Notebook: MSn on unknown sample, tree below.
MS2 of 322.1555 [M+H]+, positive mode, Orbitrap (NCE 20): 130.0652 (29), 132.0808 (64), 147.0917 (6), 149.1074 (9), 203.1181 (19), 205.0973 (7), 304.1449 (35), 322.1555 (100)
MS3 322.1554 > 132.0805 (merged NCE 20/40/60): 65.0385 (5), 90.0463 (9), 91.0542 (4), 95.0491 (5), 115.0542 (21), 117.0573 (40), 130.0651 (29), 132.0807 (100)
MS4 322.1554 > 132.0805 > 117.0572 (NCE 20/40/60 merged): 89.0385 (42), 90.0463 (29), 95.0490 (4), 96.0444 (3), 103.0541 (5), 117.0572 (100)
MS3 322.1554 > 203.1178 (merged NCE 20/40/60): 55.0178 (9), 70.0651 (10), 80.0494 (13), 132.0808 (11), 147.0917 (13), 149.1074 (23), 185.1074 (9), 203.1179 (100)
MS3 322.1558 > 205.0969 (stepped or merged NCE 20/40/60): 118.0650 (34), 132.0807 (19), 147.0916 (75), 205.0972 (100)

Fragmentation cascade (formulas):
C19H20N3O2+ -(C10H10N2O2)-> C9H10N+ -(CH3)-> C8H7N+
C19H20N3O2+ -(C7H5NO)-> C12H15N2O+
C19H20N3O2+ -(C8H7N)-> C11H13N2O2+
Q: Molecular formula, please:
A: C19H19N3O2
Q: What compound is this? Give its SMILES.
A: O=C(C1CC(c2ccccc2)=NO1)N1CCCC1c1cccnc1
